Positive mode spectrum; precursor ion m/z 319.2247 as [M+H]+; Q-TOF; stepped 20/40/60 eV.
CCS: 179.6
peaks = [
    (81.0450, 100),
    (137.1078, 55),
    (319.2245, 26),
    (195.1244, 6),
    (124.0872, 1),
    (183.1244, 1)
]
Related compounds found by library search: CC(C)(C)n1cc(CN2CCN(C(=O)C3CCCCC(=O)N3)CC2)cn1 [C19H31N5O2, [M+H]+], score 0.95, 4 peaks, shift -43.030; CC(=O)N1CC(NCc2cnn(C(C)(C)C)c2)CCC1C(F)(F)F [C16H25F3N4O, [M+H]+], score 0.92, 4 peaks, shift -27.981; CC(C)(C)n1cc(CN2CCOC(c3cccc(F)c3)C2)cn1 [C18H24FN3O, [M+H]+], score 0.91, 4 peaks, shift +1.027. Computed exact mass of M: 318.2168. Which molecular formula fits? C16H26N6O. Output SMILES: CCn1cnnc1C1CN(Cc2cnn(C(C)(C)C)c2)CCO1.
